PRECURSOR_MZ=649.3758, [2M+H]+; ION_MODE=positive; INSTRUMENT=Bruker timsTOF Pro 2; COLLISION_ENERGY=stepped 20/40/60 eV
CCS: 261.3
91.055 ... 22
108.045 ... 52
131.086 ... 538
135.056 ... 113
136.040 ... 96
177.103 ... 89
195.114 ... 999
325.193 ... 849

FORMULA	C20H24N2O2
FRAGMENTS	325.193 C20H25N2O2+; 195.114 C10H15N2O2+; 177.103 C10H13N2O+; 136.040 C7H6NO2+; 135.056 C7H7N2O+; 131.086 C10H11+; 108.045 C6H6NO+
RDBE	10
GROUPS	amide, benzene ring, pyridine
SMILES	CCCN(C(=O)c1cc(C)cc(O)n1)C1CCc2ccccc2C1
